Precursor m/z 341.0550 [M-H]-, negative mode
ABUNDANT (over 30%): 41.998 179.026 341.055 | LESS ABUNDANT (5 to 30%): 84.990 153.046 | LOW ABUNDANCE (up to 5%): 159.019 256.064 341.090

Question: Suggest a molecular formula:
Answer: C15H10F4N2O3
Question: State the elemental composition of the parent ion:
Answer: C15H9F4N2O3-
Question: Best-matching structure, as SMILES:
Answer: NC(=O)c1cc(NC(=O)c2ccccc2OC(F)(F)F)ccc1F
Question: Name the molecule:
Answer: 2-fluoro-5-[2-(trifluoromethoxy)benzamido]benzamide
Question: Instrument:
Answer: Orbitrap ID-X
Question: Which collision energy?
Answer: NCE 20
